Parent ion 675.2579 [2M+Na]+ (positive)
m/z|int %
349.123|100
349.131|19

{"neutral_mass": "326.1354", "formula": "C15H17F3N4O", "precursor_ion": "C30H34F6N8NaO2+", "instrument": "Bruker timsTOF Pro 2", "collision_energy": "20 eV", "ccs": "243.9"}
